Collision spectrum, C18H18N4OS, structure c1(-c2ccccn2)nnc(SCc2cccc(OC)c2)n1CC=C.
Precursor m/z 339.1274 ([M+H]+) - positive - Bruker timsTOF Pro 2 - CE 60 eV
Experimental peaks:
121.0660=82 = C8H9O+,
106.0421=14,
91.0552=100 = C7H7+,
78.0473=21 = C6H6+,
77.0398=25 = C6H5+
